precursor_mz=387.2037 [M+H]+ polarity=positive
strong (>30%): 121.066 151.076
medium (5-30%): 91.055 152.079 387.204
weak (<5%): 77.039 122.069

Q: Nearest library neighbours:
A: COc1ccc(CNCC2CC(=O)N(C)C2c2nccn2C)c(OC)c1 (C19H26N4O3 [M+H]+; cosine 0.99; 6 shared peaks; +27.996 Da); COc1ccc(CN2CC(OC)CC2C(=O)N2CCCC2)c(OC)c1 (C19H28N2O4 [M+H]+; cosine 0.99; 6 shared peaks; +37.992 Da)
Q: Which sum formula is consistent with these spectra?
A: C20H26N4O4
Q: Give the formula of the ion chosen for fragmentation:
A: C20H27N4O4+
Q: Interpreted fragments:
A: 151.076 C9H11O2+; 121.066 C8H9O+; 91.055 C7H7+
Q: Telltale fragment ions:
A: 121.066 = methoxybenzyl, 91.055 = benzyl/tropylium, 77.039 = phenyl
Q: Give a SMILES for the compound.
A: COc1ccc(CN(CCO)Cc2nc(N)c3c(C)c(C)oc3n2)c(OC)c1
Q: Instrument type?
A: Bruker timsTOF Pro 2
Q: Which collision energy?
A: stepped 20/40/60 eV
Q: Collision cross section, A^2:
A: 191.9
